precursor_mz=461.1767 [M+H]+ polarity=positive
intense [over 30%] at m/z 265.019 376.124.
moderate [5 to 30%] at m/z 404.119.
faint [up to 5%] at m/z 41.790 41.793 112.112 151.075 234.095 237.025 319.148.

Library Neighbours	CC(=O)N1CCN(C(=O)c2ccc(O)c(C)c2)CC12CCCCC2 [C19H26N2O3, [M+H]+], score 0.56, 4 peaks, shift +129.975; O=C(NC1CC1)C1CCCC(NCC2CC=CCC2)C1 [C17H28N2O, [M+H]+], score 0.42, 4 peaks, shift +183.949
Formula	C23H29ClN4O2S
Precursor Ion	C23H30ClN4O2S+
Smiles	Cc1ncc(Cl)cc1NCc1ccc(C(=O)NC(CC2CCCC2)C(=O)NC2CC2)s1
Instrument	Orbitrap ID-X
Collision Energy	NCE 30
